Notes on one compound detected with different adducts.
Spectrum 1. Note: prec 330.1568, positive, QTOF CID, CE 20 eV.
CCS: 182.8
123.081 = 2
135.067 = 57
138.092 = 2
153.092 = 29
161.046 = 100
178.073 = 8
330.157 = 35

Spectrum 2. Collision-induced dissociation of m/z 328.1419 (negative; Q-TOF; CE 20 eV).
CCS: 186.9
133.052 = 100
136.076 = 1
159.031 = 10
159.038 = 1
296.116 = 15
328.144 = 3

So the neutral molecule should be 329.1495 from 330.1568 as [M+H]+, 329.1492 from 328.1419 as [M-H]-.
1. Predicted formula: C16H19N5O3
2. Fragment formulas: from the [M-H]- precursor, 296.116 C15H14N5O2-, 159.031 C7H3N4O-, 133.052 C6H5N4-
3. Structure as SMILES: CCc1ccc(C(COC)NC(=O)Nc2nnc3ccccn23)o1
